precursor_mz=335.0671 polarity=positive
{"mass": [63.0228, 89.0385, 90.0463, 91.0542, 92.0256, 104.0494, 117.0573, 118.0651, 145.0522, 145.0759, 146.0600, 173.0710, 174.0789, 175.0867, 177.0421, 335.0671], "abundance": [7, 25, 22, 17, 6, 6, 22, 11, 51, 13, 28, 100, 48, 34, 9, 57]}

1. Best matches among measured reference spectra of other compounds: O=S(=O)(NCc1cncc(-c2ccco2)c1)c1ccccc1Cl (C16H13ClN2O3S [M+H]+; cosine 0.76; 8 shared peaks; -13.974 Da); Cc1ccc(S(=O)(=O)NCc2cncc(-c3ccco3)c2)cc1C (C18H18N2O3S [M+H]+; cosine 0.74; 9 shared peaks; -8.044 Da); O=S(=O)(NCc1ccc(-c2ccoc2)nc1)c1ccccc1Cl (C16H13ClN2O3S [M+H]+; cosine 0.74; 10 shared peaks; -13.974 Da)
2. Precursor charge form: [M+H]+
3. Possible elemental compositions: C13H13F3N2O3S (-0.2 ppm), C17H16FO2PS (+1.7 ppm), C10H15ClN6O3S (-5.0 ppm); 51 CHNOPSFCl formulas within 5 ppm
4. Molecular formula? C13H13F3N2O3S
5. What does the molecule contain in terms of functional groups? sulfonamide, pyridine, furan, trifluoromethyl
6. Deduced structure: C(CS(=O)(=O)NCc1cncc(-c2ccco2)c1)C(F)(F)F
7. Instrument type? Orbitrap ID-X, MSn scans merged into one pseudo-MS2
8. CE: merged NCE 20/40/45/60
